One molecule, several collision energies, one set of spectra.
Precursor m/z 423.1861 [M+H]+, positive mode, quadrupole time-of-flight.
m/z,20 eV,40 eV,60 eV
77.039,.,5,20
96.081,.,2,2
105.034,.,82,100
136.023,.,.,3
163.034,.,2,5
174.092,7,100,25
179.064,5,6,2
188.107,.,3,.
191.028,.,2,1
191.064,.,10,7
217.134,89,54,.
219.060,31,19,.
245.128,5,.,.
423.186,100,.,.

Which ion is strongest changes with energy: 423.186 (C23H27N4O2S+) at the low end, 105.034 (C7H5O+) at the high end.
FRAGMENTS: 219.060 C11H11N2OS+; 217.134 C13H17N2O+; 191.064 C10H11N2S+; 174.092 C11H12NO+; 105.034 C7H5O+; 77.039 C6H5+
FORMULA: C23H26N4O2S
NAME: N-(1-{[(1,3-benzothiazol-2-yl)(ethyl)carbamoyl]methyl}piperidin-4-yl)benzamide
SMILES: C1CC(NC(=O)c2ccccc2)CCN1CC(=O)N(CC)c1nc2ccccc2s1
